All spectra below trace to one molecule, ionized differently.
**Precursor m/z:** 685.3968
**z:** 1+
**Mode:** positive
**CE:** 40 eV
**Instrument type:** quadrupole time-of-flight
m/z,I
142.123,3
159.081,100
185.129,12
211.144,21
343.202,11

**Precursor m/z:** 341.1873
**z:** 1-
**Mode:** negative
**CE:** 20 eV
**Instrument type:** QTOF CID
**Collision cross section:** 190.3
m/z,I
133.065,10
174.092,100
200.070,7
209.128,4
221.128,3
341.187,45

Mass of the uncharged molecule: 342.1948 from 685.3968 as [2M+H]+, 342.1946 from 341.1873 as [M-H]-.
{"formula": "C20H26N2O3", "fragments": "from the [2M+H]+ precursor, 343.202 C20H27N2O3+, 211.144 C11H19N2O2+, 185.129 C9H17N2O2+, 159.081 C11H11O+, 142.123 C8H16NO+", "smiles": "C1CC2C(NC(=O)NC(C)c3oc4ccccc4c3C)CCCC2O1"}
